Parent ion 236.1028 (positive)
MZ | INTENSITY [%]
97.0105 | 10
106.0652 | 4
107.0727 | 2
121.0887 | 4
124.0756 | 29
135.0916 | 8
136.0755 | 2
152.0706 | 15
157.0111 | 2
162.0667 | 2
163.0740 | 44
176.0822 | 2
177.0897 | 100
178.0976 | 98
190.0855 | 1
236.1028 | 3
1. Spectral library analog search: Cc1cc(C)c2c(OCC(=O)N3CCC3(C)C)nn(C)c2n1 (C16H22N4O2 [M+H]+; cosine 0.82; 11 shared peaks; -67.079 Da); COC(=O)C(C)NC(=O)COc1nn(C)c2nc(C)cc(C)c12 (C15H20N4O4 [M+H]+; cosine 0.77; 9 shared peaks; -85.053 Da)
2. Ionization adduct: [M+H]+
3. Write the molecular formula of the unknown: C11H13N3O3
4. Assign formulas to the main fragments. 178.0976 C9H12N3O+, 177.0897 C9H11N3O+, 163.0740 C8H9N3O+
5. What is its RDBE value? 7
6. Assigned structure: Cc1cc(C)c2c(OCC(=O)O)nn(C)c2n1
7. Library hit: 2-({1,4,6-trimethyl-1H-pyrazolo[3,4-b]pyridin-3-yl}oxy)acetic acid
8. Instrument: Orbitrap ID-X
9. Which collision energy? NCE 45%
